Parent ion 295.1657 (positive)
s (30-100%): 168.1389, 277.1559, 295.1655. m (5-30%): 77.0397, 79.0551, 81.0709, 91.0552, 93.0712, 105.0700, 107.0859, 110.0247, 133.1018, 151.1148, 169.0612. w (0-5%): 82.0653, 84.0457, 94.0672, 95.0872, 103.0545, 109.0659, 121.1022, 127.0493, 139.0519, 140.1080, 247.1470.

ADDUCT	[M+H]+
FORMULA	C15H22N2O4
NEUTRAL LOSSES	H2O (water) to 277.1559
RDBE	6
SMILES	Cc1conc1C(=O)N1CC2(CCOCC2)CCC1CO
INSTRUMENT	Bruker timsTOF Pro 2
COLLISION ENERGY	20/40/60 eV combined
CCS	165.8
